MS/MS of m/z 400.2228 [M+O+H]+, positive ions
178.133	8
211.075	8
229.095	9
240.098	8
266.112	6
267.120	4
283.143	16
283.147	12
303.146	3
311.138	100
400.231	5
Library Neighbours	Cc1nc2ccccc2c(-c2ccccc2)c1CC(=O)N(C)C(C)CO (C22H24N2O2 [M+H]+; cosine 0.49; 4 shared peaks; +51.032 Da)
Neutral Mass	383.2209
Formula	C22H29N3O3
Smiles	CCN(CC)Cc1ccc(C(=O)N2CCCNC(=O)C2Cc2ccccc2)o1
Instrument	Bruker timsTOF Pro 2
Collision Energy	20 eV
Ccs	189.5
